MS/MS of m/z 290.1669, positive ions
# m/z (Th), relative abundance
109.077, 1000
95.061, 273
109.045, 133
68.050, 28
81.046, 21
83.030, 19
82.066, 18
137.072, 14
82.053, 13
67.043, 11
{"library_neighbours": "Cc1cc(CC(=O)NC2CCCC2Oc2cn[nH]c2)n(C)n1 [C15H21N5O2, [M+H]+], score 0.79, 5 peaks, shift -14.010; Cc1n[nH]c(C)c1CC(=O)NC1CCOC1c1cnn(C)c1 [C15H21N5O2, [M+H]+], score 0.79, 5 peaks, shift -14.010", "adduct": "[M+H]+", "formula": "C16H20FN3O", "smiles": "CC(CNC(=O)CCc1cncn1C)c1ccc(F)cc1", "instrument": "Bruker timsTOF Pro 2", "collision_energy": "60 eV", "ccs": "160.7"}
